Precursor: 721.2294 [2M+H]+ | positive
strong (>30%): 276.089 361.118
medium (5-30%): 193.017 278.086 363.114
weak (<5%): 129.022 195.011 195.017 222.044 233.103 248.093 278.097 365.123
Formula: C16H17ClN6O2
Smiles: O=c1nc(C2CCCCN2Cc2cc(=O)n3cc(Cl)ccc3n2)[nH][nH]1
Instrument: Bruker timsTOF Pro 2
Collision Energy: stepped 20/40/60 eV
Ccs: 288.9
